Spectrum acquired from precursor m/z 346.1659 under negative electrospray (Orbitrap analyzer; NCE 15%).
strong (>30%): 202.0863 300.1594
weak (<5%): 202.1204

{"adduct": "[M+HCOO]-", "formula": "C18H23NO3", "fragments": "300.1594 C18H22NO3-", "neutral_losses": "CH2O2 (formic acid from the adduct) to 300.1594", "rdbe": "8", "smiles": "Cc1ccc(C)c(NC(=O)C2CC(=O)OC23CCCCC3)c1"}
